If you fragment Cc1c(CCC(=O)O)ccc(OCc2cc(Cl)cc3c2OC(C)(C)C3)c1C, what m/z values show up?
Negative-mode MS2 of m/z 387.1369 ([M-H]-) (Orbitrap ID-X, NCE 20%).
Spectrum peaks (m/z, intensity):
148.0893 34
165.0557 9
192.0790 21
193.0867 56
387.1351 100
